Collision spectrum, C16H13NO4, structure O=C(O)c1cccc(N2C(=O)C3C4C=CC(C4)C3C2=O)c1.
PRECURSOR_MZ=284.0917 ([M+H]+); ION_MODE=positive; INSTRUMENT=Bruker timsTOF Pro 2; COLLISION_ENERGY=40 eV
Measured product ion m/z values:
mass = 67.0544,77.0376,116.0497,128.0493,144.0452,146.0604,172.0397,174.0522,200.0350
Int. = 2,3,22,9,20,8,84,3,100
ann = C5H7+,C6H5+,C8H6N+,C9H6N+,C9H6NO+,C9H8NO+,C10H6NO2+,-,C11H6NO3+
